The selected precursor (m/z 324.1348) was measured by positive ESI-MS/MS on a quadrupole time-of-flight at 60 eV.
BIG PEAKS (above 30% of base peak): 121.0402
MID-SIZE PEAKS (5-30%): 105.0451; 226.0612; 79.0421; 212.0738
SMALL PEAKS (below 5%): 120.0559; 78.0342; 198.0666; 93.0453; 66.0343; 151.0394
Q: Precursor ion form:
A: [M+H]+
Q: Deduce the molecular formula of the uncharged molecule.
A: C18H17N3O3
Q: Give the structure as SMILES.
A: c1(-c2nc(-c3ccncc3)no2)ccc(OC)cc1OCC1CC1
